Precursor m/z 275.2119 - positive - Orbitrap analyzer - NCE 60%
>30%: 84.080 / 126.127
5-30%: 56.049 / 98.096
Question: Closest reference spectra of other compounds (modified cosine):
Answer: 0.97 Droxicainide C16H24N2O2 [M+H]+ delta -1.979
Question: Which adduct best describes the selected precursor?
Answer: [M+H]+
Question: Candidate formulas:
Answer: C17H26N2O (+0.4 ppm), C14H27FN2O2 (-3.8 ppm)
Question: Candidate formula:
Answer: C17H26N2O
Question: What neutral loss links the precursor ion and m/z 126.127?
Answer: C9H11NO
Question: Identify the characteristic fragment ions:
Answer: 84.080 = tetrahydropyridinium (piperidine type)
Question: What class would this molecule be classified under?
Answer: Carboxylic acids and derivatives / Amino acids, peptides, and analogues
Question: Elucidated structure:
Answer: CCCN1CCCCC1C(=O)Nc1c(C)cccc1C
Question: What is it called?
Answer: Ropivacaine
